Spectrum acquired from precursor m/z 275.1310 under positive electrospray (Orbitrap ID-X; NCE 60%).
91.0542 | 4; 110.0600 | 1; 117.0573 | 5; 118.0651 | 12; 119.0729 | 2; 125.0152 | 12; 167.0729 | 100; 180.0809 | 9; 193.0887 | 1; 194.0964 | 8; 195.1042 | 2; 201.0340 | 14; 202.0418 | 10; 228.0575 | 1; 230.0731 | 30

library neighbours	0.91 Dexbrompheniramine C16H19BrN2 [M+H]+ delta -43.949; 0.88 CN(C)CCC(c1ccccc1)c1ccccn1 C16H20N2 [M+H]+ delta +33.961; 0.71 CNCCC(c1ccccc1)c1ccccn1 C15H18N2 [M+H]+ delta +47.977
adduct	[M+H]+
formula	C16H19ClN2
fragments	230.0731 C14H13ClN+; 201.0340 C12H8ClN+; 167.0729 C12H9N+; 125.0152 C7H6Cl+; 118.0651 C8H8N+
class	Pyridines and derivatives / Pheniramines
name	Dexchlorpheniramine
smiles	CN(C)CCC(c1ccc(Cl)cc1)c1ccccn1
